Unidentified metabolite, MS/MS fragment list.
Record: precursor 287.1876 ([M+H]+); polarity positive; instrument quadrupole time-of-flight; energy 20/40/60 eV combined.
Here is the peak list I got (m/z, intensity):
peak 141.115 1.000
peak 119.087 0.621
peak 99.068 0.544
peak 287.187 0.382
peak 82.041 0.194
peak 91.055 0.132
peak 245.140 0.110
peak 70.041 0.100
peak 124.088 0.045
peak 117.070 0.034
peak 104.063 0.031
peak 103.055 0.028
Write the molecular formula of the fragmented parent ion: C16H23N4O+. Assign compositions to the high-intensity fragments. 141.115 C6H13N4+; 119.087 C9H11+; 99.068 C3H7N4+. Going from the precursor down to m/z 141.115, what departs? C10H10O. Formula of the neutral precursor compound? C16H22N4O. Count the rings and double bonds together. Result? 8. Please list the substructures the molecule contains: amide, benzene ring. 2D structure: N(Cc1nncn1C(C)C)C(=O)Cc1cc(C)ccc1C. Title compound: 2-(2,5-dimethylphenyl)-N-{[4-(propan-2-yl)-4H-1,2,4-triazol-3-yl]methyl}acetamide.
